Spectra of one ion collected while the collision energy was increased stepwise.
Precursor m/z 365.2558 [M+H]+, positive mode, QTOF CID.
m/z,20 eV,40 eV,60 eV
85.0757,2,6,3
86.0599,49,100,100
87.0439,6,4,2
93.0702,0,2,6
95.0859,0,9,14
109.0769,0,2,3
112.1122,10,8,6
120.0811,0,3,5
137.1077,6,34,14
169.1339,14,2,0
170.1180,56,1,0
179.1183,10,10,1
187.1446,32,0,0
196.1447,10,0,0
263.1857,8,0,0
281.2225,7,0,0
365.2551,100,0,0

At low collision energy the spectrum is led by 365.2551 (C19H33N4O3+); at high energy, 86.0599 (C4H8NO+) takes over.
1. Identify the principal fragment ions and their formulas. 196.1447 C10H18N3O+; 187.1446 C9H19N2O2+; 170.1180 C9H16NO2+; 169.1339 C9H17N2O+; 137.1077 C8H13N2+; 95.0859 C7H11+; 86.0599 C4H8NO+
2. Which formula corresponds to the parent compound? C19H32N4O3
3. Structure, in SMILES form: Cc1nc(C2(NC(=O)CCCNC(=O)C(C)(C)C)CCCCCC2)no1
